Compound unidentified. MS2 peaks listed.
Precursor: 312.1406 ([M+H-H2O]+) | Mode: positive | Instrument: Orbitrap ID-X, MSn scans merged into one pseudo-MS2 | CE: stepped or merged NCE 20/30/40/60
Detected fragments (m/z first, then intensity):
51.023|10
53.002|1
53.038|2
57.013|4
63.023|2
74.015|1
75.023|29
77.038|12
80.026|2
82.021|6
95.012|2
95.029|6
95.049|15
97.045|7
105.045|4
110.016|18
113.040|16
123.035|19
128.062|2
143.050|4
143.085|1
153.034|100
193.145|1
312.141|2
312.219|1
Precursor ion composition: C19H19FNO2+. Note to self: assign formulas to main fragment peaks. 153.034 C8H6FO2+, 110.016 C6H3FO+, 75.023 C6H3+. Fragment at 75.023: C6H3+. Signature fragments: 77.038 = phenyl. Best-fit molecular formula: C19H20FNO3. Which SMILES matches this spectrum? COc1ccc(C(=O)NCC(O)(c2ccccc2)C2CC2)cc1F.
